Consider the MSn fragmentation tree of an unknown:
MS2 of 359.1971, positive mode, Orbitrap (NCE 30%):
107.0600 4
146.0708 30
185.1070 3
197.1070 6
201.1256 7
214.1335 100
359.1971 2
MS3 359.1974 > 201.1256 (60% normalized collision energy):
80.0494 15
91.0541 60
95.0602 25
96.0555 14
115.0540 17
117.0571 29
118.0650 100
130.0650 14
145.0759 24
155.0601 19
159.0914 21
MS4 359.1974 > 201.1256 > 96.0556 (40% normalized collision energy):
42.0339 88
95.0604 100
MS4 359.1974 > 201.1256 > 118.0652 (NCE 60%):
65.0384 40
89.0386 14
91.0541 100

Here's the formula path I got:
C21H23N6+ -(C9H8N3)-> C12H15N3+
Q: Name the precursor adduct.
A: [M+H]+
Q: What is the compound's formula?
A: C21H22N6
Q: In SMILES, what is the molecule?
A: CCc1c(NCc2ncnn2-c2ccccc2)cnn1-c1ccccc1C
Q: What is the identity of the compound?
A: 5-ethyl-1-(2-methylphenyl)-N-[(1-phenyl-1H-1,2,4-triazol-5-yl)methyl]-1H-pyrazol-4-amine
